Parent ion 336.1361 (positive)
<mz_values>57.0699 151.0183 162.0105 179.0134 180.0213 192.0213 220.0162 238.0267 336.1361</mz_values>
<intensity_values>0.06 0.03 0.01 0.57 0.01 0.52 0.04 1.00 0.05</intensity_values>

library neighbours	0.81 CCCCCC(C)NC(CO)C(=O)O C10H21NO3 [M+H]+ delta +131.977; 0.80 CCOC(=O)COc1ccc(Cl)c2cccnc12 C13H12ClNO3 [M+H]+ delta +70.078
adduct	[M+H]+
neutral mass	335.1288
formula	C18H22ClNO3
fragments	238.0267 C11H9ClNO3+; 220.0162 C11H7ClNO2+; 192.0213 C10H7ClNO+; 57.0699 C4H9+
class	Phenoxyacetic acid derivatives
name	Cloquintocet-mexyl
smiles	CCCCCC(C)OC(=O)COc1ccc(Cl)c2cccnc12
instrument	Orbitrap ID-X
collision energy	NCE 20/30/60 merged
